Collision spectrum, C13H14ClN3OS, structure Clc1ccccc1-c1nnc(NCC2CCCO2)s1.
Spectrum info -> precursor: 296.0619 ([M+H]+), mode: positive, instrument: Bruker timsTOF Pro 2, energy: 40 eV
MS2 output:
212.0052:100 137.0032:85 194.9786:62 169.9835:50 153.0221:49 85.0652:43 224.0049:40 75.0013:35 67.0544:26 126.0107:21 296.0625:15
CCS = 164.7
